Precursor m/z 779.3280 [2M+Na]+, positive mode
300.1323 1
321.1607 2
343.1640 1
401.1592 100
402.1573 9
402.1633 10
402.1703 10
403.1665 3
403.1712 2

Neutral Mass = 378.1692
Formula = C21H22N4O3
Rdbe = 13
Smiles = COc1ccccc1N1CCC(NC(=O)c2cccc(-c3nnc(C)o3)c2)C1
Name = N-[1-(2-methoxyphenyl)pyrrolidin-3-yl]-3-(5-methyl-1,3,4-oxadiazol-2-yl)benzamide
Instrument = Bruker timsTOF Pro 2
Collision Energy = stepped 20/40/60 eV
Ccs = 262.8
